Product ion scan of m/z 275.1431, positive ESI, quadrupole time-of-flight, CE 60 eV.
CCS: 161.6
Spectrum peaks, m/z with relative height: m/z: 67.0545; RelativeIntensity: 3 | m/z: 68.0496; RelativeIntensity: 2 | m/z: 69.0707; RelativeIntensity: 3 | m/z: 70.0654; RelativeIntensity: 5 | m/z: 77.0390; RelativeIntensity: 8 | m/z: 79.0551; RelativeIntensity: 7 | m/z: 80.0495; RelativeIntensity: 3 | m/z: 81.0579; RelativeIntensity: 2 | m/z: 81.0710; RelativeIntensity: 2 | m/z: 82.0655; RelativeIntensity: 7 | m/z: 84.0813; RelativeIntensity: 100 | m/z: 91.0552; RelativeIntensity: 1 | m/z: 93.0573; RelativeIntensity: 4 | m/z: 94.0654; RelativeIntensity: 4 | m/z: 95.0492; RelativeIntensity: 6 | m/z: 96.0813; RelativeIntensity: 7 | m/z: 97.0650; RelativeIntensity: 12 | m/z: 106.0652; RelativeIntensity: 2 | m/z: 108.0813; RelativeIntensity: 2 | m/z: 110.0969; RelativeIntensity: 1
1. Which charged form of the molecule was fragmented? [M+H]+
2. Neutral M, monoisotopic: 274.1351
3. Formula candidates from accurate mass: C7H17F3N6O2 (-2.5 ppm), C12H22N2O3S (+2.6 ppm), C8H21F2N4O2P (-4.4 ppm), C15H18F4 (+5.0 ppm), C10H19FN6S (-6.5 ppm); 17 CHNOPSFCl formulas within 10 ppm
4. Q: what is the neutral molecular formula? C12H22N2O3S
5. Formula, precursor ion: C12H23N2O3S+
6. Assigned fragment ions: 97.0650 C6H9O+, 96.0813 C6H10N+, 84.0813 C5H10N+, 82.0655 C5H8N+, 77.0390 C6H5+
7. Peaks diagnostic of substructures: 84.0813 = tetrahydropyridinium (piperidine type), 70.0654 = pyrrolinium (proline/pyrrolidine immonium)
8. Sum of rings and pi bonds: 3
9. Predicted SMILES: O=S(=O)(N1CCCCC1)N1CCC2(CCOC2)C1
